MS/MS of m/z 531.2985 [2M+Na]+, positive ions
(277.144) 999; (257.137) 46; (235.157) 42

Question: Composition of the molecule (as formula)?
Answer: C12H19FN4O
Question: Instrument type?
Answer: Bruker timsTOF Pro 2
Question: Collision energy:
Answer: 20/40/60 eV combined
Question: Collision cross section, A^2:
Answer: 215.9
